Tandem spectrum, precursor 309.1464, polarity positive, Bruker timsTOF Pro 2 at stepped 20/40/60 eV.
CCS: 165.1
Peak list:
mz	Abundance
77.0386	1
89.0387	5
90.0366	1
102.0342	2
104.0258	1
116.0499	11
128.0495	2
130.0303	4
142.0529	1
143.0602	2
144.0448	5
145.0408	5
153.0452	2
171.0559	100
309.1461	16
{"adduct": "[M+H]+", "neutral_mass": "308.1386", "precursor_ion": "C16H17N6O+", "fragments": "171.0559 C10H7N2O+; 144.0448 C9H6NO+; 130.0303 C8H4NO+; 116.0499 C8H6N+; 89.0387 C7H5+", "formula": "C16H16N6O", "rdbe": "12", "groups": "amide; benzene ring; pyrazole", "smiles": "Cc1nnc2n1CCN(C(=O)c1ccccc1-n1cccn1)C2"}
